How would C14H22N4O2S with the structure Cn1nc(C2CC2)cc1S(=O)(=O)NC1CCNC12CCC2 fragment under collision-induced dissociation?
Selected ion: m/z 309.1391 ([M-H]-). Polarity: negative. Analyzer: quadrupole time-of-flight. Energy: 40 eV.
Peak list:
large [> 30 %]: m/z 281.1075 [C12H17N4O2S-]	200.0500 [C7H10N3O2S-]	309.1380 [C14H21N4O2S-]	95.0616 [C5H7N2-]
medium [5–30 %]: m/z 121.0772 [C7H9N2-]	279.0918 [C12H15N4O2S-]	185.0394 [C7H9N2O2S-]	77.9658 [NO2S-]
small [≤ 5 %]: m/z 136.0883	307.1239	121.0647	123.0931 [C7H11N2-]	63.9632 [O2S-]	159.0244
CCS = 175.0
